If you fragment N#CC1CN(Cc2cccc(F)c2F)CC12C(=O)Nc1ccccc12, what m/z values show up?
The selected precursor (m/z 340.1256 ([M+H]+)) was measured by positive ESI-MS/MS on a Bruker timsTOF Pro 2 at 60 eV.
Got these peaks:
HIGH (>30%): [127.036]
MID (5-30%): [101.020; 107.030; 130.065]
LOW (<5%): [77.039]
Ion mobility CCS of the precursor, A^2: 176.5
